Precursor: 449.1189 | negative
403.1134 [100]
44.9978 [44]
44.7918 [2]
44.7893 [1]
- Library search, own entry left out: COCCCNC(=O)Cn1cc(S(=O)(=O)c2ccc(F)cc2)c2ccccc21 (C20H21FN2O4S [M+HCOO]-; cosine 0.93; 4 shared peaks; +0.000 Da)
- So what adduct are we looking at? [M+HCOO]-
- neutral_monoisotopic_mass: 404.1206
- Candidate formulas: C20H21FN2O4S (+0.2 ppm), C10H19F3N8O4S (+1.2 ppm), C11H24N4O10S (-1.5 ppm), C16H28F3O2PS2 (-3.3 ppm); 95 CHNOPSFCl formulas within 5 ppm
- what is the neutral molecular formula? C20H21FN2O4S
- Determine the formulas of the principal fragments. 403.1134 C20H20FN2O4S-
- Proposed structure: c1cccc(C(=O)NC2CC3CC2N(S(=O)(=O)c2cc(F)ccc2OC)C3)c1
- Instrument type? Orbitrap ID-X
- Collision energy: NCE 15%
